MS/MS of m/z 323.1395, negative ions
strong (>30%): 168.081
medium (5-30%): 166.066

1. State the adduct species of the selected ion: [M-H]-
2. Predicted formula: C19H20N2O3
3. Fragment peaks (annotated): 168.081 C12H10N-; 166.066 C12H8N-
4. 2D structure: c1cccc2nc(C3CC3)cc(C(=O)N3CCCC(C(=O)O)C3)c12
5. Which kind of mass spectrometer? Bruker timsTOF Pro 2
6. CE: 60 eV
7. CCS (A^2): 190.9
